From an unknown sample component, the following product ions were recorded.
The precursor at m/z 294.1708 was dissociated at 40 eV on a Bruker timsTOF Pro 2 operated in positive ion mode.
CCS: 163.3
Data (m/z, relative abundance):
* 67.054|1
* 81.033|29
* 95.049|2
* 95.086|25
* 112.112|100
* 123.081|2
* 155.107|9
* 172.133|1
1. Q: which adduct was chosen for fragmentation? [M+H]+
2. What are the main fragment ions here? 155.107 C9H15O2+; 112.112 C7H14N+; 95.086 C7H11+; 81.033 C5H5O+
3. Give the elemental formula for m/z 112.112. C7H14N+
4. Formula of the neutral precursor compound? C16H23NO4
5. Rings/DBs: 6
6. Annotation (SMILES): C1CCCCC(NC(=O)CCc2ccco2)(C(=O)OC)C1
7. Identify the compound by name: methyl 1-[3-(furan-2-yl)propanamido]cycloheptane-1-carboxylate
